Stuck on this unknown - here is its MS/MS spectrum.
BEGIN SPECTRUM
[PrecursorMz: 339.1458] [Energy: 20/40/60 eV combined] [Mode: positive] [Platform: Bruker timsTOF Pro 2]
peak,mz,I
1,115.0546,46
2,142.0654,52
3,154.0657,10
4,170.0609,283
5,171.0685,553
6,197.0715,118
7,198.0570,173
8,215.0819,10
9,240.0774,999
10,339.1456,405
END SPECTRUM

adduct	[M+H]+
neutral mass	338.1379
precursor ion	C18H19N4O3+
formula	C18H18N4O3
name	N-(2-{5-[3-(pyridin-4-yloxy)phenyl]-1,2,4-oxadiazol-3-yl}propan-2-yl)acetamide
smiles	CC(=O)NC(C)(C)c1noc(-c2cccc(Oc3ccncc3)c2)n1
